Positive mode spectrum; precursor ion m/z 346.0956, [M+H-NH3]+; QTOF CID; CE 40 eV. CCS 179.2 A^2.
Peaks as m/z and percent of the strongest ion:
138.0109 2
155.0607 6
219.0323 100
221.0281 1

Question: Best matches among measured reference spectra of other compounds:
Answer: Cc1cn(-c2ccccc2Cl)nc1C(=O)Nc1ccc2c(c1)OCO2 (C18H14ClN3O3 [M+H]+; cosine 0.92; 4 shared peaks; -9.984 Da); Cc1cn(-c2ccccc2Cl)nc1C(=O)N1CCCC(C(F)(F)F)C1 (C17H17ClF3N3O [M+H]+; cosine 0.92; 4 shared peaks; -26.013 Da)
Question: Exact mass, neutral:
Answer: 362.1146
Question: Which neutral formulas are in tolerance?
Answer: C17H19ClN4O3 (+0.8 ppm), C17H18F4O4 (+2.1 ppm), C12H19ClF4N4O2 (+4.4 ppm), C9H20F2N6O5S (-9.7 ppm); 115 CHNOPSFCl formulas within 10 ppm
Question: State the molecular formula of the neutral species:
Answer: C17H19ClN4O3
Question: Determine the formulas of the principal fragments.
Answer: 219.0323 C11H8ClN2O+, 155.0607 C10H7N2+
Question: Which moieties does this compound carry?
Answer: amide, benzene ring, morpholine, pyrazole, aryl chloride
Question: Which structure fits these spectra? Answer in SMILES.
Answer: Cc1cn(-c2ccccc2Cl)nc1C(=O)N1CCOC(C)C1C(N)=O
